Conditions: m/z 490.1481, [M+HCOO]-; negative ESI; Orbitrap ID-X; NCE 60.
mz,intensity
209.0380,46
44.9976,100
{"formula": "C22H27N3O3S2", "smiles": "CC(C)Sc1ccc(CC(=O)NCCN2c3ccccc3N(C3CC3)S2(=O)=O)cc1"}
